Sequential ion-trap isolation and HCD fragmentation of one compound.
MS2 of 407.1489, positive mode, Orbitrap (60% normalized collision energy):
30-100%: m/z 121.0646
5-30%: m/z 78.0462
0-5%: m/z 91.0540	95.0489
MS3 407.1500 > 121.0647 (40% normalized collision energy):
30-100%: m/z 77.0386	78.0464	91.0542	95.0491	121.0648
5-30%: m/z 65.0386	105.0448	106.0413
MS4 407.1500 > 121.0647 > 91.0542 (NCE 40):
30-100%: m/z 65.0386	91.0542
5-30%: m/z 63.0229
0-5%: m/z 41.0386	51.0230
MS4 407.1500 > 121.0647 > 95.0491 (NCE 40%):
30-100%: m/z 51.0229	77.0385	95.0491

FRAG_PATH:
C24H23O6+ -(C16H14O5)-> C8H9O+ -(CH2O)-> C7H7+
C24H23O6+ -(C16H14O5)-> C8H9O+ -(C2H2)-> C6H7O+
1. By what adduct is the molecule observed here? [M+H]+
2. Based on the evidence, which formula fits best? C24H22O6
3. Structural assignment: COc1ccc(COc2cc3oc(=O)c4cc(C(C)O)ccc4c3cc2OC)cc1
4. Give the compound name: Palomid 529
